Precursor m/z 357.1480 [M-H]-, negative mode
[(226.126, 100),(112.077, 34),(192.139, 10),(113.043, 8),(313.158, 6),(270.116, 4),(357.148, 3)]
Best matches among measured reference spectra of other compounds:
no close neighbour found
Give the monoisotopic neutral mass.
358.1562
Formula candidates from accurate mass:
C16H26N2O5S (-2.7 ppm), C20H18N6O (+3.0 ppm), C15H24FN4O3P (-4.8 ppm); 39 CHNOPSFCl formulas within 5 ppm
State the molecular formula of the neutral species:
C16H26N2O5S
What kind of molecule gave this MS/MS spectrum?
Carboxylic acids and derivatives / Amino acids, peptides, and analogues
Which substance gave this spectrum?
Cilastatin
Structural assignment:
C(=O)(O)C(N)CSCCCCC=C(NC(=O)C1CC1(C)C)C(=O)O
Which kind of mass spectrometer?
Orbitrap ID-X
Collision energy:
NCE 30%
